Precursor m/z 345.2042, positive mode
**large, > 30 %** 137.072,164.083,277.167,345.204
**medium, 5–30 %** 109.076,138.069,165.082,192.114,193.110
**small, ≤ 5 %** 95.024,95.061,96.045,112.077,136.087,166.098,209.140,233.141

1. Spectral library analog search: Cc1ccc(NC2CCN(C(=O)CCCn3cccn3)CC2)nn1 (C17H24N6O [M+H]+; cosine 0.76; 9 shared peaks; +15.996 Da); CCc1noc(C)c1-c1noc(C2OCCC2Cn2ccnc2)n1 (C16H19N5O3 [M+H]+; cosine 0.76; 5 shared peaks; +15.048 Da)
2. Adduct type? [M+H]+
3. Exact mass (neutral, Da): 344.1961
4. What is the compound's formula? C17H24N6O2
5. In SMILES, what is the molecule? CCOc1ccnc(N2CCN(C(=O)CCCn3cccn3)CC2)n1
6. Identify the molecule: 1-[4-(4-ethoxypyrimidin-2-yl)piperazin-1-yl]-4-(1H-pyrazol-1-yl)butan-1-one
7. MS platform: Bruker timsTOF Pro 2
8. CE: stepped 20/40/60 eV
9. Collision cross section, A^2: 178.4
